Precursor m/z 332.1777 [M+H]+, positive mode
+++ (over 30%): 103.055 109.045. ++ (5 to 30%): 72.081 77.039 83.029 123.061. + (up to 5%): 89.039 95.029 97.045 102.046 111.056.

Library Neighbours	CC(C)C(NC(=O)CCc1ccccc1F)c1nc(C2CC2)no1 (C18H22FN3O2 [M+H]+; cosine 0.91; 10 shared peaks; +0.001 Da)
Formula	C18H22FN3O2
Rdbe	9
Groups	amide; benzene ring; aryl fluoride
Smiles	c1(CCC(=O)NC(c2nc(C3CC3)no2)C(C)C)ccc(F)cc1
Instrument	Bruker timsTOF Pro 2
Collision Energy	60 eV
Ccs	174.2
